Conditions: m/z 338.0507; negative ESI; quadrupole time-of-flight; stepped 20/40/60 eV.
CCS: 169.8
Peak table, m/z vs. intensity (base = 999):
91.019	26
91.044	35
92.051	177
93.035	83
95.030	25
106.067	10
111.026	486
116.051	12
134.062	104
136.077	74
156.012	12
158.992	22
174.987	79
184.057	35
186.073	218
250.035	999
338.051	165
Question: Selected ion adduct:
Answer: [M-H]-
Question: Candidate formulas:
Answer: C15H14FNO5S (+0.9 ppm), C10H14F5NO4S (+4.7 ppm), C14H15FN3O2PS (-7.9 ppm); 96 CHNOPSFCl formulas within 10 ppm
Question: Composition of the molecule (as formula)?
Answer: C15H14FNO5S
Question: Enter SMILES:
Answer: O=C(O)c1cc(F)cc(S(=O)(=O)N(CCO)c2ccccc2)c1
